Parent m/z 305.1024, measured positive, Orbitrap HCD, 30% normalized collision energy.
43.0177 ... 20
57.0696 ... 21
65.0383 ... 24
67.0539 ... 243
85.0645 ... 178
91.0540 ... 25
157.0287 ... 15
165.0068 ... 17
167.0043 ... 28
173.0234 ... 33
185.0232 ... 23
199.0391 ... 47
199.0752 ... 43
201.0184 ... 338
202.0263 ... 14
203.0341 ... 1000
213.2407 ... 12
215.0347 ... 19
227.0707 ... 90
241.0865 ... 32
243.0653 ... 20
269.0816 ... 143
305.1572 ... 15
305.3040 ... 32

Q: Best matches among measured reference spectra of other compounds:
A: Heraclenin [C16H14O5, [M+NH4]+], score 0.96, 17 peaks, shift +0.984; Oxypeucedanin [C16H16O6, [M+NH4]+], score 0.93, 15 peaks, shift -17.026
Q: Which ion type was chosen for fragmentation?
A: [M+H]+
Q: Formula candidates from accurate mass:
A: C16H16O6 (+1.4 ppm), C10H17FN6S2 (+3.6 ppm), C10H17N4O5P (+4.8 ppm); 28 CHNOPSFCl formulas within 5 ppm
Q: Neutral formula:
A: C16H16O6
Q: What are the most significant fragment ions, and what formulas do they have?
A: 269.0816 C16H13O4+; 227.0707 C14H11O3+; 203.0341 C11H7O4+; 201.0184 C11H5O4+; 199.0391 C12H7O3+; 173.0234 C10H5O3+; 85.0645 C5H9O+; 67.0539 C5H7+
Q: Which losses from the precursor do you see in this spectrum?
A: H4O2 (two waters) to 269.0816
Q: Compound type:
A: Phenylpropanoids and polyketides > Coumarins and derivatives > Furanocoumarins
Q: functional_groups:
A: alcohol, benzene ring, furan
Q: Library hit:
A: Heraclenol
Q: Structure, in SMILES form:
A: CC(C)(O)C(O)COc1c2occc2cc2ccc(=O)oc12
Q: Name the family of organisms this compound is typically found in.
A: Rutaceae
